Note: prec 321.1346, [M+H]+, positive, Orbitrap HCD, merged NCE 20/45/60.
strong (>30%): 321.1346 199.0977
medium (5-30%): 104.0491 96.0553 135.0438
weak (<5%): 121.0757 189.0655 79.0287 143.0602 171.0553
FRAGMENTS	199.0977 C11H11N4+, 135.0438 C8H7O2+
DIAGNOSTIC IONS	135.0438 = methylenedioxybenzyl or methoxybenzoyl
FORMULA	C18H16N4O2
SMILES	O1COc2ccc(Cc3c(N)nc(-c4ccccc4)nc3N)cc21
NAME	6-amino-5-(1,3-benzodioxol-5-ylmethyl)-2-phenyl-4-pyrimidinylamine
